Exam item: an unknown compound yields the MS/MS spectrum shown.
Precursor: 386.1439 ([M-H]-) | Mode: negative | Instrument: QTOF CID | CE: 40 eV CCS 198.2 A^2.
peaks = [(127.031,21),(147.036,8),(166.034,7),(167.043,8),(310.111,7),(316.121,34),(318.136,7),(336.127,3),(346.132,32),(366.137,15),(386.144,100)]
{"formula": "C19H19F2N5O2", "smiles": "c1ccc(CNC(=O)c2ccc3[nH]c(C(F)F)nc3c2)nc1N1CCOCC1", "name": "2-(difluoromethyl)-N-{[6-(morpholin-4-yl)pyridin-2-yl]methyl}-1H-1,3-benzodiazole-5-carboxamide"}
